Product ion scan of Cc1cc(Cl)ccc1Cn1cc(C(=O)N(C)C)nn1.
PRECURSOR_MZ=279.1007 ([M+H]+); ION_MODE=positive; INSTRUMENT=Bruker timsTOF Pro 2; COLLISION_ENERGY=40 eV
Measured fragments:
77.0397, 5.2 C6H5+; 103.0554, 15.4 C8H7+; 139.0318, 100.0 C8H8Cl+
Ion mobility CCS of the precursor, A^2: 164.4
